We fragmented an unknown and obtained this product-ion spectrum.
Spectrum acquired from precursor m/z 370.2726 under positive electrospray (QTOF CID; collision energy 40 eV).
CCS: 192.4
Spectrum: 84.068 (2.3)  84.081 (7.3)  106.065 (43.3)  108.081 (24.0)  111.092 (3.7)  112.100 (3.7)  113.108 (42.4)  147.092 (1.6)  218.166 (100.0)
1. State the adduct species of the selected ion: [M+H]+
2. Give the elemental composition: C20H31N7
3. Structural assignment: CC(c1cccnc1)N1CCN(C(C)c2nnnn2C2CCCCC2)CC1
